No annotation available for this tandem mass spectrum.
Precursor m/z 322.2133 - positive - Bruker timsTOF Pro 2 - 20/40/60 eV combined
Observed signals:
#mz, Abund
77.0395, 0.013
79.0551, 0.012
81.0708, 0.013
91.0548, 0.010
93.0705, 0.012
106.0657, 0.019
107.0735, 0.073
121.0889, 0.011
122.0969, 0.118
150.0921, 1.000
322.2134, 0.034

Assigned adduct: [M+H]+. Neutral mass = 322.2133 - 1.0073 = 321.2060 Da.
Exam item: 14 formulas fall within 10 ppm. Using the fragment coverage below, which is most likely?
C17H27N3O3 +2.4 ppm, 97%
C15H24FN7 -5.3 ppm, 19%
C11H28N7O2P +5.6 ppm, 19%
The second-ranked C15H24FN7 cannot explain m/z 150.0921, whereas C17H27N3O3 assigns it as C9H12NO+.
Result: C17H27N3O3 explains the most MS/MS signal at +2.4 ppm, RDBE 6.
Interpreting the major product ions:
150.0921 C9H12NO+, loss of C8H16N2O2
122.0969 C8H12N+, loss of C9H16N2O3
107.0735 C7H9N+, loss of C10H19N2O3
Structural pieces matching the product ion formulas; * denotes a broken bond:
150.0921 *Cc1c(C)cc(OC)nc1C
122.0969 *Cc1c(C)cc(*)nc1C
107.0735 *c1cc(C)c(*)c(C)n1
Thus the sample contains 2-{3-hydroxy-1-[(6-methoxy-2,4-dimethylpyridin-3-yl)methyl]piperidin-3-yl}-N-methylacetamide (C17H27N3O3), drawn as CNC(=O)CC1(O)CCCN(Cc2c(C)cc(OC)nc2C)C1.
